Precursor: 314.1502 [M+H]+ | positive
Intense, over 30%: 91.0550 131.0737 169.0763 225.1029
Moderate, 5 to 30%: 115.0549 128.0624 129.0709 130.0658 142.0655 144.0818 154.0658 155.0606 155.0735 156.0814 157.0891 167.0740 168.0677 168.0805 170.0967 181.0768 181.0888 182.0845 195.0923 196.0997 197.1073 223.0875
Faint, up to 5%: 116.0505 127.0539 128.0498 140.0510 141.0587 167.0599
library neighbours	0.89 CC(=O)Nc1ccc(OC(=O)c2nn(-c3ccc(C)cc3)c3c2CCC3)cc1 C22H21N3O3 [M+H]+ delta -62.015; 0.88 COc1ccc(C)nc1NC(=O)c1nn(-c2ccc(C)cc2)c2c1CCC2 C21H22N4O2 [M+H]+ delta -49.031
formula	C17H19N3O3
fragments	225.1029 C14H13N2O+, 182.0845 C12H10N2+, 181.0768 C12H9N2+, 169.0763 C11H9N2+, 91.0550 C7H7+
name	2-{[1-(4-methylphenyl)-1H,4H,5H,6H-cyclopenta[c]pyrazol-3-yl]formamido}propanoic acid
smiles	Cc1ccc(-n2nc(C(=O)NC(C)C(=O)O)c3c2CCC3)cc1
instrument	Bruker timsTOF Pro 2
collision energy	60 eV
ccs	178.1
